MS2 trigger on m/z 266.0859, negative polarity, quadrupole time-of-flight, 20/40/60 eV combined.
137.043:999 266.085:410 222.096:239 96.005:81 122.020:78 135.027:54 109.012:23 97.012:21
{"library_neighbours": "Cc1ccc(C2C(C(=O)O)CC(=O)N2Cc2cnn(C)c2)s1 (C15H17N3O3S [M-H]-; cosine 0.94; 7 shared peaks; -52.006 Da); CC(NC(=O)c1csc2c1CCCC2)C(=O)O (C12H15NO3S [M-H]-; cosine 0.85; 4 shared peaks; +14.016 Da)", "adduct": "[M-H]-", "formula": "C13H17NO3S", "neutral_losses": "CO2 (carbon dioxide) to 222.096", "name": "2-(5-methylthiophen-2-yl)-5-oxo-1-(propan-2-yl)pyrrolidine-3-carboxylic acid", "smiles": "Cc1ccc(C2C(C(=O)O)CC(=O)N2C(C)C)s1"}
